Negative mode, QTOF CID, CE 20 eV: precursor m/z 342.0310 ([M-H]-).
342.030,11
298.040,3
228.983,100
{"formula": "C15H15Cl2NO4", "rdbe": "8", "smiles": "O=C(O)C1COCCN1C(=O)C1CC1c1cccc(Cl)c1Cl", "name": "4-[2-(2,3-dichlorophenyl)cyclopropanecarbonyl]morpholine-3-carboxylic acid"}
